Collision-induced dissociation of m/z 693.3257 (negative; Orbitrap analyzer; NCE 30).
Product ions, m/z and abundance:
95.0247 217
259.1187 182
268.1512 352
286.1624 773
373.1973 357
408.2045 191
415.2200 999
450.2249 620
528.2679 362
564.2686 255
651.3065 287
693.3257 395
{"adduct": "[M-H]-", "formula": "C33H43FN10O6", "groups": "amide, alcohol, primary amine, guanidine, benzene ring, indole, pyrrolidine", "smiles": "NC(=O)C(Cc1c[nH]c2ccccc12)NC(=O)CNC(=O)C(CCCN=C(N)N)NC(=O)C1CC(O)CN1C(=O)C(N)Cc1ccc(F)cc1", "name": "Nemifitide"}
